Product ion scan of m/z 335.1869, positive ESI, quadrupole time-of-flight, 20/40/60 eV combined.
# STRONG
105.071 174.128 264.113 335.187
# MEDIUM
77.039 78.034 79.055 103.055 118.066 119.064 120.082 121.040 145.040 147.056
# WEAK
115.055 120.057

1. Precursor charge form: [M+H]+
2. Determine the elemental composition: C20H22N4O
3. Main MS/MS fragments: 264.113 C16H14N3O+, 174.128 C12H16N+, 147.056 C8H7N2O+, 118.066 C8H8N+, 105.071 C8H9+
4. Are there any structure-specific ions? 77.039 = phenyl
5. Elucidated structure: O=c1cc(NCc2ccccc2CN2CCCC2)nc2ccccn12
